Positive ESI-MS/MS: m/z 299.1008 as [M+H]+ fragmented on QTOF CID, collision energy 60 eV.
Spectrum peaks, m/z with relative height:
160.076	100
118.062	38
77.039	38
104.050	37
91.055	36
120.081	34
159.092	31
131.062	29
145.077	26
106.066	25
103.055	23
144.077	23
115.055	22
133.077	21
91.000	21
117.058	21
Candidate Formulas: C9H19FN4O2S2 (+0.6 ppm), C11H23ClN2OS2 (-1.7 ppm), C9H19N2O7P (+1.8 ppm), C14H13F3N2O2 (+2.1 ppm), C11H20ClFN2O2S (+5.8 ppm); 45 CHNOPSFCl formulas within 10 ppm
Formula: C14H13F3N2O2
Precursor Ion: C14H14F3N2O2+
Fragments: 117.058 C8H7N+, 106.066 C7H8N+, 91.055 C7H7+, 91.000 C3HF2O+
Smiles: Cc1coc(-c2cc(NC(=O)CC(F)(F)F)ccc2C)n1
